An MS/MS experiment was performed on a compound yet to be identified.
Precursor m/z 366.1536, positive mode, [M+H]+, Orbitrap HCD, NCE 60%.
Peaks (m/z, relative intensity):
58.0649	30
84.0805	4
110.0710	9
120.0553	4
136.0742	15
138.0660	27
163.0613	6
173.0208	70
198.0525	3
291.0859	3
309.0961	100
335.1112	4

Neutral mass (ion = [M+H]+): 366.1536 - 1.0073 = 365.1463 Da.
37 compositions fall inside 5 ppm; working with C17H18F3N5O (-0.1 ppm; RDBE 10).
How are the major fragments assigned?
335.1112 C16H14F3N4O+, loss of methylamine (CH5N)
309.0961 C14H12F3N4O+, loss of C3H7N
173.0208 C8H4F3O+, loss of C9H15N5
163.0613 C7H7N4O+, loss of C10H12F3N
136.0742 C6H8N4+, loss of C11H11F3NO
120.0553 C6H6N3+, loss of C11H13F3N2O
84.0805 C5H10N+, loss of C12H9F3N4O
58.0649 C3H8N+, loss of C14H11F3N4O
Explained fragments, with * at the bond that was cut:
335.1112 *CCN(CC*)c1ncc(NC(=O)c2ccc(C(F)(F)F)cc2)cn1
173.0208 *C(=O)c1ccc(C(F)(F)F)cc1
84.0805 *CCN(C)CC*
Match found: C17H18F3N5O / CN1CCN(c2ncc(NC(=O)c3ccc(C(F)(F)F)cc3)cn2)CC1
